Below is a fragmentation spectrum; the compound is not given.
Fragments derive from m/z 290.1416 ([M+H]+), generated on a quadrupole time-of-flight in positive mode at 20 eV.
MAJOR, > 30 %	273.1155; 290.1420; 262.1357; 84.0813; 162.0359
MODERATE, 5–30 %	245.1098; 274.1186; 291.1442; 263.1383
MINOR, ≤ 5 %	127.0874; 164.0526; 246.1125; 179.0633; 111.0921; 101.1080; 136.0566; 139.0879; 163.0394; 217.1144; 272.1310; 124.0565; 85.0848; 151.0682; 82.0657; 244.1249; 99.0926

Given [M+H]+, one obtains M = 290.1416 - 1.0073 = 289.1343 Da.
Mass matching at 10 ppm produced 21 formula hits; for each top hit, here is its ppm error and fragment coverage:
C6H18ClF2N9 +0.5 ppm, 80%
C16H20ClN3 -0.9 ppm, 53%
C14H16FN5O +1.5 ppm, 85%
C14H24FNS2 +3.1 ppm, 43%
Since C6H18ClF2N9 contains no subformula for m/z 127.0874, and C14H16FN5O yields C6H11N2O+, the latter is preferred.
The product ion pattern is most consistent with C14H16FN5O (mass error +1.5 ppm, RDBE 9).
Proposed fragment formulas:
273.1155 C14H14FN4O+, loss of ammonia (H3N)
127.0874 C6H11N2O+, loss of C8H6FN3
84.0813 C5H10N+, loss of C9H7FN4O
Answer: C14H16FN5O, NCC1CCCN1C(=O)c1cn(-c2ccc(F)cc2)nn1
FYI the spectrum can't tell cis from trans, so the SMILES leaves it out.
